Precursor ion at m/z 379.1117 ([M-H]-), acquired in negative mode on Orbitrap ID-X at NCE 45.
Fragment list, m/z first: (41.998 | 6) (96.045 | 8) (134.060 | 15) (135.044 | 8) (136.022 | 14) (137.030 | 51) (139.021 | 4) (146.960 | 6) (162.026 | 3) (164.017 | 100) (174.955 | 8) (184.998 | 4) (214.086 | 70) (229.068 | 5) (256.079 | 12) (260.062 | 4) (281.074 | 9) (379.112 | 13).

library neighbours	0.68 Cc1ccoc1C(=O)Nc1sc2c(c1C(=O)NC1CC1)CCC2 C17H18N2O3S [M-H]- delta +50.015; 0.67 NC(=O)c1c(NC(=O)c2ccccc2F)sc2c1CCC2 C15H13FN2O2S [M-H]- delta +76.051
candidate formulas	C11H18F2N8O3S (-0.2 ppm), C21H20N2O3S (-1.3 ppm), C18H18F2N2O5 (+1.6 ppm), C12H19F2N6O4P (+4.3 ppm), C9H23F2N6O4PS (-4.6 ppm); 68 CHNOPSFCl formulas within 5 ppm
formula	C21H20N2O3S
fragments	256.079 C15H14NOS-; 164.017 C8H6NOS-; 137.030 C7H7NS-; 136.022 C7H6NS-; 134.060 C8H8NO-
smiles	Cc1ccccc1C(=O)Nc1sc2c(c1C(=O)NCc1ccco1)CCC2
